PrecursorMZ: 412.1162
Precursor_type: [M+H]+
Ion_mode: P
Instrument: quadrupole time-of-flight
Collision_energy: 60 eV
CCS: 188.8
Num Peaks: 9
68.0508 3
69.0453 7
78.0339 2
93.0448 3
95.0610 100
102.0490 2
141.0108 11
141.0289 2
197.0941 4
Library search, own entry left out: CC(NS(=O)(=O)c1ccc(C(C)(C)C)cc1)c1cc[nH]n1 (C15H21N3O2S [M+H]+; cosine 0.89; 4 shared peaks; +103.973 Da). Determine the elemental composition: C20H18ClN5O3. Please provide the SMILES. O=C(O)c1n[nH]c2ccc(NCc3ccc(OCCn4ccnc4)c(Cl)c3)cc12.
